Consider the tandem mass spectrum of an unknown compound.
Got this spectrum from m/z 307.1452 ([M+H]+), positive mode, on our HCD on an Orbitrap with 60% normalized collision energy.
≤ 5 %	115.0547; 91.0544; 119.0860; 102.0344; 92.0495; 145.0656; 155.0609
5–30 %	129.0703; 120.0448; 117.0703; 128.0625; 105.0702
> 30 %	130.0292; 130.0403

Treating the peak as [M+H]+ leaves a neutral of 307.1452 - 1.0073 = 306.1379 Da.
19 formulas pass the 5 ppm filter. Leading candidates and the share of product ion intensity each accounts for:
C16H19FN2O3 -0.2 ppm, 85%
C12H18N8S +1.3 ppm, 46%
C19H18N2O2 +3.6 ppm, 85%
Fragment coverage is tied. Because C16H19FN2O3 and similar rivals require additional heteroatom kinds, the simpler C19H18N2O2 is chosen (+3.6 ppm; RDBE 12).
Which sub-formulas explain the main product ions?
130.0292 C8H4NO+, loss of C11H15NO
129.0703 C10H9+, loss of C9H10N2O2
128.0625 C10H8+, loss of C9H11N2O2
117.0703 C9H9+, loss of C10H10N2O2
105.0702 C8H9+, loss of C11H10N2O2
The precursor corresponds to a C19H18N2O2 species with structure CN(CC1Cc2ccccc2CO1)C(=O)c1ccc(C#N)cc1.
